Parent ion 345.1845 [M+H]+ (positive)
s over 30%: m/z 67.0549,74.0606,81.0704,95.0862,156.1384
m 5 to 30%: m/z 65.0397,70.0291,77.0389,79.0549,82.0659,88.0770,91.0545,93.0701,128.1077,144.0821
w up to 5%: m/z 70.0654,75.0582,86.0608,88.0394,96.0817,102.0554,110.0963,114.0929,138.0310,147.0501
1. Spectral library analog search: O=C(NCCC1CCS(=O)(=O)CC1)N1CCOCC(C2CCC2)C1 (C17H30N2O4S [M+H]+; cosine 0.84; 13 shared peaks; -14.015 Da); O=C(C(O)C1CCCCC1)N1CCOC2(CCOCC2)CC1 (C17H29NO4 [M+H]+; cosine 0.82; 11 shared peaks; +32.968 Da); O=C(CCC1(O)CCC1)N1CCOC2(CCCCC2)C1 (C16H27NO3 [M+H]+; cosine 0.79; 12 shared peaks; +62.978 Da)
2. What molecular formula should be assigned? C16H28N2O4S
3. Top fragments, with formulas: 156.1384 C9H18NO+; 128.1077 C7H14NO+; 95.0862 C7H11+; 93.0701 C7H9+; 81.0704 C6H9+; 79.0549 C6H7+; 74.0606 C3H8NO+; 67.0549 C5H7+
4. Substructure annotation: sulfone; urea
5. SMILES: N(CC1CCS(=O)(=O)CC1)C(=O)N1CCOCC(C2CCC2)C1
6. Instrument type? Bruker timsTOF Pro 2
7. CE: 60 eV
8. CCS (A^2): 182.2
